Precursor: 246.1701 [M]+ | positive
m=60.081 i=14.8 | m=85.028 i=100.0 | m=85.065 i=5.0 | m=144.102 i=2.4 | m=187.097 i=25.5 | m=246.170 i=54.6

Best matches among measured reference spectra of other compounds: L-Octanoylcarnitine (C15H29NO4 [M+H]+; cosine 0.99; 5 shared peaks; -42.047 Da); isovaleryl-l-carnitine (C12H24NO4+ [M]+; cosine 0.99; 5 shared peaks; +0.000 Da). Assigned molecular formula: C12H24NO4+. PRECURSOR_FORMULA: C12H24NO4+. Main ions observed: 187.097 C9H15O4+, 85.065 C5H9O+, 85.028 C4H5O2+, 60.081 C3H10N+. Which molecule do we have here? Valerylcarnitine. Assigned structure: CCCCC(=O)OC(CC(=O)O)C[N+](C)(C)C. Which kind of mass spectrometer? Orbitrap ID-X. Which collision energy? NCE 20.
